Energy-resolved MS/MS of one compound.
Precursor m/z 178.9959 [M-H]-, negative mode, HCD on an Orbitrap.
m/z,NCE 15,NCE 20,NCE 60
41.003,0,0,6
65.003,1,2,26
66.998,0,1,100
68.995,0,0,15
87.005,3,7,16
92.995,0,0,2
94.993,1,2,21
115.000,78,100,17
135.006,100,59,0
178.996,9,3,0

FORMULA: C6H3F3O3
SMILES: O=C(O)c1ccc(C(F)(F)F)o1
